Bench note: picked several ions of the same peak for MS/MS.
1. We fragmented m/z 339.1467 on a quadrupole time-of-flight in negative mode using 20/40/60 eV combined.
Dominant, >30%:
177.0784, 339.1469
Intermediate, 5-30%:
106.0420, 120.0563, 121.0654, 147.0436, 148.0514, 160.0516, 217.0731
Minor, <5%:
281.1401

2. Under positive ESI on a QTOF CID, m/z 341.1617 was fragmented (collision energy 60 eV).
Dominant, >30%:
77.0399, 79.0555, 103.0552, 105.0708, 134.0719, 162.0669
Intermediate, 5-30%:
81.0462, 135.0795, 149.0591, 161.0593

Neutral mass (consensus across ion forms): 340.1540 from 339.1467 as [M-H]-, 340.1544 from 341.1617 as [M+H]+
{"formula": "C18H20N4O3", "fragments": "from the [M+H]+ precursor, 162.0669 C8H8N3O+; 134.0719 C7H8N3+; 105.0708 C8H9+; 103.0552 C8H7+; 77.0399 C6H5+", "smiles": "CCc1ccccc1OCC(=O)NCCc1nnc(-c2ccco2)[nH]1"}
